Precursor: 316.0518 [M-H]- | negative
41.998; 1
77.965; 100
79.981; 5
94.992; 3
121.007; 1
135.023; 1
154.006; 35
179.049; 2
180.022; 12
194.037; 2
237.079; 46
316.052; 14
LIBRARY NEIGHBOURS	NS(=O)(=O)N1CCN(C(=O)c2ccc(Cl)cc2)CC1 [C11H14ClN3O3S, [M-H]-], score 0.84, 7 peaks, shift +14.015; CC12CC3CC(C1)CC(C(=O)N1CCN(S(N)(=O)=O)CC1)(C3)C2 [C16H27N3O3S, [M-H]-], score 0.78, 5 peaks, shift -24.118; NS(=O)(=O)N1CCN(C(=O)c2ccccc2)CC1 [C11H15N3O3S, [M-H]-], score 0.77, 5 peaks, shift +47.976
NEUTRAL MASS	317.0601
FORMULA	C12H16ClN3O3S
SMILES	NS(=O)(=O)N1CCCN(C(=O)c2ccc(Cl)cc2)CC1
INSTRUMENT	Orbitrap ID-X
COLLISION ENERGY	NCE 30%
